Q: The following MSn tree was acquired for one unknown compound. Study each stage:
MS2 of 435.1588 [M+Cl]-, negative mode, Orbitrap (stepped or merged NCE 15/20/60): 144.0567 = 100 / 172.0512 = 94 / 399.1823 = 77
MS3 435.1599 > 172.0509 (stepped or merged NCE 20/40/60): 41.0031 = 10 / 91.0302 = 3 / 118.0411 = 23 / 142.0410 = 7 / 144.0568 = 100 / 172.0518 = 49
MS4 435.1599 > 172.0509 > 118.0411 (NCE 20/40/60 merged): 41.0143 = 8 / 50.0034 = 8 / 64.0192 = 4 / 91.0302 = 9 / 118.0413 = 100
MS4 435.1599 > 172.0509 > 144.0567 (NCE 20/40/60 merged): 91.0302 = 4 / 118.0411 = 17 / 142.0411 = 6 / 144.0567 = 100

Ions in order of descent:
C24H24ClN4O2- -(C15H18ClNO)-> C9H6N3O- -(C3H2O)-> C6H4N3-
C24H24ClN4O2- -(C15H18ClNO)-> C9H6N3O- -(CO)-> C8H6N3-
Give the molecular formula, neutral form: C24H24N4O2. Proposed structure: c1ccc(C(O)CN(Cc2ccccc2)C(=O)CCc2nc3ncccc3[nH]2)cc1.
